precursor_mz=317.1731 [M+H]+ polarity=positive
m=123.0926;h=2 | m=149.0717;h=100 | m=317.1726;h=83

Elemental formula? C15H20N6O2
Annotated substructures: amide; pyridine
Deduced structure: n1cn[nH]c1C1CCC(CNC(=O)c2cccnc2N(C)C)O1
Title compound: 2-(dimethylamino)-N-{[(2R,5S)-5-(1H-1,2,4-triazol-5-yl)oxolan-2-yl]methyl}pyridine-3-carboxamide
MS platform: Bruker timsTOF Pro 2
CE: 20 eV
